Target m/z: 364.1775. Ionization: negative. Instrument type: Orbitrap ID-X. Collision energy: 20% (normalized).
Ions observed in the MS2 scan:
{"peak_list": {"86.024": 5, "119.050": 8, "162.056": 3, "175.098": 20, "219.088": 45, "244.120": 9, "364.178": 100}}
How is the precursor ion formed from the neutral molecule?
[M-H]-
Formula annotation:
C20H23N5O2
Connectivity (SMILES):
Cc1nn(C)c(C)c1-c1cc(C(=O)N2CCOC(c3ccccc3)C2)[nH]n1
